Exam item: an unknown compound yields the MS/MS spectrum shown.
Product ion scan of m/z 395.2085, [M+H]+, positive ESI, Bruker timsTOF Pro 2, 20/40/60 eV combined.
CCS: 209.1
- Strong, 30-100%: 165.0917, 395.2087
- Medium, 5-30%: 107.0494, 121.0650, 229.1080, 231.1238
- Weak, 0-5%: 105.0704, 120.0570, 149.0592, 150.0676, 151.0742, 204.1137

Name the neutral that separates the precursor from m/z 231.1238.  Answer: C10H12O2. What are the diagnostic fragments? 121.0650 = methoxybenzyl; 107.0494 = hydroxybenzyl. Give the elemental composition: C22H26N4O3. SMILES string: [nH]1c(-c2ccc(N(C)Cc3cc(OC)c(OC)cc3C)nc2)nc(C)c(C)c1=O.
